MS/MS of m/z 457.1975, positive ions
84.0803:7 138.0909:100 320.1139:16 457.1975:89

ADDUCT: [M+H]+
NEUTRAL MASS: 456.1910
FORMULA: C25H24N6O3
FRAGMENTS: 320.1139 C17H14N5O2+; 138.0909 C8H12NO+; 84.0803 C5H10N+
DIAGNOSTIC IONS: 84.0803 = tetrahydropyridinium (piperidine type)
RDBE: 17
SMILES: C=CC(=O)N1CCCC(n2c(=O)n(-c3ccc(Oc4ccccc4)cc3)c3c(N)ncnc32)C1
INSTRUMENT: Orbitrap ID-X
COLLISION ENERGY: 20% (normalized)
